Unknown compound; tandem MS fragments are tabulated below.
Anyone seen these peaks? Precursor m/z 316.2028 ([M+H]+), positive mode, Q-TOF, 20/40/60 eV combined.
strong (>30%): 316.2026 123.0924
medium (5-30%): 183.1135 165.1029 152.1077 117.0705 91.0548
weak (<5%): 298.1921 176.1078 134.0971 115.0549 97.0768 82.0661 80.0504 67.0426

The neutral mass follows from [M+H]+ as 316.2028 - 1.0073 = 315.1955 Da.
18 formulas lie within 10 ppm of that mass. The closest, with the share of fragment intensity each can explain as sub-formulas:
C15H26FN3O3 -0.9 ppm, 87%
C18H25N3O2 +2.7 ppm, 97%
C11H22FN9O +7.6 ppm, 93%
C15H29N3O2S -8.0 ppm, 87%
Fragments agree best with C18H25N3O2, which has 8 rings plus double bonds and a +2.7 ppm error.
Main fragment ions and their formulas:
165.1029 C9H13N2O+, loss of C9H13NO
152.1077 C9H14NO+, loss of C9H12N2O
123.0924 C7H11N2+, loss of C11H15NO2
117.0705 C9H9+, loss of C9H17N3O2
91.0548 C7H7+, loss of C11H19N3O2; benzyl/tropylium
What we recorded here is 3-(3,5-dimethyl-1H-pyrazol-4-yl)-N-(2-hydroxy-3-phenylpropyl)butanamide, with formula C18H25N3O2 and SMILES Cc1n[nH]c(C)c1C(C)CC(=O)NCC(O)Cc1ccccc1.
